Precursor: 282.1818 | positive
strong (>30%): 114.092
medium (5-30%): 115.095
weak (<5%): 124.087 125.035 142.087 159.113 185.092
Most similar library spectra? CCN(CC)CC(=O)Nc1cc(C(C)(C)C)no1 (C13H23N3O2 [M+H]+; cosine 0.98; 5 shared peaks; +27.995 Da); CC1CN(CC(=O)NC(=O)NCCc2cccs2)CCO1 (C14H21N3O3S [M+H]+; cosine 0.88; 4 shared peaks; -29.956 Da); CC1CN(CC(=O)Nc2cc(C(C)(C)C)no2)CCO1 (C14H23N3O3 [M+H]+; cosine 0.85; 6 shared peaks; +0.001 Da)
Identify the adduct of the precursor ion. [M+H]+
Formula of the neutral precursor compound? C14H23N3O3
Which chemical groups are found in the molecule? amide, tertiary amine, morpholine
Any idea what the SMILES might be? CC1COCCN1CC(=O)Nc1cc(C(C)(C)C)no1
Instrument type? Bruker timsTOF Pro 2
Collision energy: 40 eV
CCS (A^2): 174.9
